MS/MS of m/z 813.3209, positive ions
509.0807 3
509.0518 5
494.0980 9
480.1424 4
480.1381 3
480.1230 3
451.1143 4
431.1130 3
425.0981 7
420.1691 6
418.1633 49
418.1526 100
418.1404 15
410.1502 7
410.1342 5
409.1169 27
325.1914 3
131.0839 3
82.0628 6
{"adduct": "[2M+Na]+", "formula": "C22H25N3O2S", "fragments": "82.0628 C3H9NNa+", "smiles": "Cc1cc(C)c2c(C)c(C(=O)NCc3ccccc3N3CCOCC3)sc2n1", "instrument": "Bruker timsTOF Pro 2", "collision_energy": "20/40/60 eV combined"}
